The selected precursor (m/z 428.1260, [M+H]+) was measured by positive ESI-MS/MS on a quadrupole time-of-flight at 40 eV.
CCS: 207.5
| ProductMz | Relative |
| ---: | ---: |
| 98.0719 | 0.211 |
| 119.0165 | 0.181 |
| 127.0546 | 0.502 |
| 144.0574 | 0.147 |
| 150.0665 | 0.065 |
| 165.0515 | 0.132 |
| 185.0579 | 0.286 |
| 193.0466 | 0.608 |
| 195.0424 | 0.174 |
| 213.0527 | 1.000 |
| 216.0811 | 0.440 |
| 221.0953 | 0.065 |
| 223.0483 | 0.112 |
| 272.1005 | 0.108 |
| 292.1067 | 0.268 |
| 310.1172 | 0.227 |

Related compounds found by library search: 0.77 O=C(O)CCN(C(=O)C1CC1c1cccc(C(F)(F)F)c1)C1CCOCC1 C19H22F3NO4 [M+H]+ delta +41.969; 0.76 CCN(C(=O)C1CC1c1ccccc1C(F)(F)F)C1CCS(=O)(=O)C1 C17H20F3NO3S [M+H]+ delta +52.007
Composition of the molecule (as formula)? C19H20F3N3O3S
Groups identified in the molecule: amide; sulfone; benzene ring; pyrazole; trifluoromethyl
Predicted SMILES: Cc1cc(NC(=O)C2CC2c2ccc(C(F)(F)F)cc2)n(C2CCS(=O)(=O)C2)n1
